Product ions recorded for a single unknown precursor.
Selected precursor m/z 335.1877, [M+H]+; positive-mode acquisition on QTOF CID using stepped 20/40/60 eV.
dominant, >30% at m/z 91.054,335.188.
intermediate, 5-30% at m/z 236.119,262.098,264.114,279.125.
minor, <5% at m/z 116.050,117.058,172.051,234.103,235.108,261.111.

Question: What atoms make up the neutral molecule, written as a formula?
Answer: C20H22N4O
Question: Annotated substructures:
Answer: amide; benzene ring; pyridine; pyrazole
Question: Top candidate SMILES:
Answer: CC(C)CNC(=O)c1cn(Cc2ccccc2)nc1-c1cccnc1
Question: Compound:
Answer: 1-benzyl-N-(2-methylpropyl)-3-(pyridin-3-yl)-1H-pyrazole-4-carboxamide
